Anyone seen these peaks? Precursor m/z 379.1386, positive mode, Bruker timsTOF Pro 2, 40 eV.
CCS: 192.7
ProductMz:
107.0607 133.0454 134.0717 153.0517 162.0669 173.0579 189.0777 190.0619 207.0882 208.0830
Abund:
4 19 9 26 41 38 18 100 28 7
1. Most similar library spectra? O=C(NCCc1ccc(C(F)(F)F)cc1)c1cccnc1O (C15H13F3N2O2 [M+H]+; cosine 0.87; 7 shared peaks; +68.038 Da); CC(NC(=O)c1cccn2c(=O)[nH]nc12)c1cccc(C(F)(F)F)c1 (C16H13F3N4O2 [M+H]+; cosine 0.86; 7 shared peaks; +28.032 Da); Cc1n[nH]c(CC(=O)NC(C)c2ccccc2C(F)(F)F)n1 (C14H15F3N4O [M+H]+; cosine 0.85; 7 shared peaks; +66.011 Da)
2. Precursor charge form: [M+H]+
3. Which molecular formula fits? C18H17F3N4O2
4. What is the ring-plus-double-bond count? 11
5. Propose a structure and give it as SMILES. Cc1cc(C(=O)NC(C)c2ccc(C(F)(F)F)cc2)c2c(=O)[nH]n(C)c2n1
